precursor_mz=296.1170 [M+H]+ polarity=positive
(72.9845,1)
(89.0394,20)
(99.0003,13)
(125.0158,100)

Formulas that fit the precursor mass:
C9H15F2N5O4 (+1.7 ppm), C14H18ClN3O2 (+3.3 ppm), C12H22FNO2S2 (+7.2 ppm), C9H16ClF2N7 (-9.0 ppm); 30 CHNOPSFCl formulas within 10 ppm
What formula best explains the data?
C14H18ClN3O2
Substructure-indicative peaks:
125.0158 = chlorobenzyl
Moieties:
amide; imide; tertiary amine; urea; benzene ring; aryl chloride
What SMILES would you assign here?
NC(=O)NC(=O)CCN(Cc1ccc(Cl)cc1)C1CC1
Instrument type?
Bruker timsTOF Pro 2
Which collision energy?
60 eV
CCS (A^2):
167.0
